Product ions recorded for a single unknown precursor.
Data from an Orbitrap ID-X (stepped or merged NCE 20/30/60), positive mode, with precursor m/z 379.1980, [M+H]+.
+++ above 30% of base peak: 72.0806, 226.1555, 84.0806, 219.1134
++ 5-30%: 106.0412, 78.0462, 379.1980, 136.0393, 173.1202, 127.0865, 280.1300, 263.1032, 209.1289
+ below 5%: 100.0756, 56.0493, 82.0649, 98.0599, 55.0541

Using [M+H]+, the arithmetic 379.1980 - 1.0073 gives 378.1907 Da for M.
The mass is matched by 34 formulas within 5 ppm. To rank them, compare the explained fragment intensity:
C18H26N4O5 +1.1 ppm, 100%
C11H26N10O3S -0.7 ppm, 97%
C12H27N8O4P +3.8 ppm, 91%
Candidate C18H26N4O5 preferred (+1.1 ppm, RDBE 8); candidates such as C11H26N10O3S achieve the same coverage only with more heteroatom kinds.
Peak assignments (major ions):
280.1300 C13H18N3O4+, loss of C5H9NO
226.1555 C11H20N3O2+, loss of C7H7NO3
219.1134 C12H15N2O2+, loss of C6H12N2O3
136.0393 C7H6NO2+, loss of C11H21N3O3
127.0865 C6H11N2O+, loss of C12H16N2O4
106.0412 C7H6O+, loss of C11H21N4O4
84.0806 C5H10N+, loss of C13H17N3O5
78.0462 C6H6+, loss of C12H21N4O5
72.0806 C4H10N+, loss of C14H17N3O5
Parts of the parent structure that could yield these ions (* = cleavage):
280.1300 *C(N)CCCCNC(=O)OCc1ccc([N+](=O)[O-])cc1
226.1555 *C(=O)NCCCCC(N)C(=O)N1CCCC1
136.0393 *Cc1ccc([N+](=O)[O-])cc1
127.0865 *C(N)C(=O)N1CCCC1
To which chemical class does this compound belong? Organic acids and derivatives > Carboxylic acids and derivatives > Amino acids, peptides, and analogues
With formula C18H26N4O5, the structure that explains the spectrum is NC(CCCCNC(=O)OCc1ccc([N+](=O)[O-])cc1)C(=O)N1CCCC1.
Other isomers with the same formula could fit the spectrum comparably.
